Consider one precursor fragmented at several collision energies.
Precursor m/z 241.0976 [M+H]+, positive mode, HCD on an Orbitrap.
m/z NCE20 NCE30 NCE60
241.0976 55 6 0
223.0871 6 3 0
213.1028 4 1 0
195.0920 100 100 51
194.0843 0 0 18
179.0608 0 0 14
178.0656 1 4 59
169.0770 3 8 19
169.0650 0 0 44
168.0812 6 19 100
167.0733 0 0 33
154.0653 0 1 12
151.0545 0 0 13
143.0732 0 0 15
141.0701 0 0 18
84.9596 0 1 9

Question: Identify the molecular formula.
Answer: C14H12N2O2
Question: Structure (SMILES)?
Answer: Nc1ccc(C=Cc2cccc(C(=O)O)n2)cc1
